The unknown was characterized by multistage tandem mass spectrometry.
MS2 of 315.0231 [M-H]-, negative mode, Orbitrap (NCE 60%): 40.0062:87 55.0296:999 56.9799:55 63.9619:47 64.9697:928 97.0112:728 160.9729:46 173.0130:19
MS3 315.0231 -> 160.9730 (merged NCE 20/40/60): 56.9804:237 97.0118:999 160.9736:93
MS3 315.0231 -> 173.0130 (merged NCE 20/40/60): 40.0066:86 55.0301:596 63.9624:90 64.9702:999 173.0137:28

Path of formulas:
C10H11N4O4S2- -(C5H6N4O2)-> C5H5O2S2-
C10H11N4O4S2- -(C6H6O2S)-> C4H5N4O2S-
Q: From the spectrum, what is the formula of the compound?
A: C10H12N4O4S2
Q: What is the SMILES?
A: Cc1csc(C(=O)O)c1S(=O)(=O)NCc1nncn1C
